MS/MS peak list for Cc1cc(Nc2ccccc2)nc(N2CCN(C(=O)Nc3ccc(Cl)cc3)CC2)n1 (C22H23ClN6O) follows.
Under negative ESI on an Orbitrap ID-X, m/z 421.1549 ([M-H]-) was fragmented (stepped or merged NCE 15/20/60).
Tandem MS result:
- above 30% of base peak: 268.1565 [C15H18N5-]
- 5-30%: 106.0404 [C5H4N3-], 157.0763 [C10H9N2-], 199.0980 [C11H11N4-], 213.1136 [C12H13N4-], 421.1563
